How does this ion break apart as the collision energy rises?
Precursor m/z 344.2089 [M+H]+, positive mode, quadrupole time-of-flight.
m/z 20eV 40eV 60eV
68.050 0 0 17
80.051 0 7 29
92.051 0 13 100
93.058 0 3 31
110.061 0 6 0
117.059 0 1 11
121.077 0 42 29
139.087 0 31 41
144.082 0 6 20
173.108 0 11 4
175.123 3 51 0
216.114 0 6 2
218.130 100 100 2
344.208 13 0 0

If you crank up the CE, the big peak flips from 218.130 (C12H16N3O+) to 92.051 (C6H6N+).
Question: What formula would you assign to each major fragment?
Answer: 218.130 C12H16N3O+; 175.123 C11H15N2+; 173.108 C11H13N2+; 144.082 C10H10N+; 139.087 C7H11N2O+; 121.077 C7H9N2+; 117.059 C8H7N+; 93.058 C6H7N+
Question: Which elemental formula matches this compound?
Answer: C18H25N5O2
Question: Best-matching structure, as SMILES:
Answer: Cc1noc(C)c1CNC(=O)NC1CCN(Cc2ccccn2)CC1
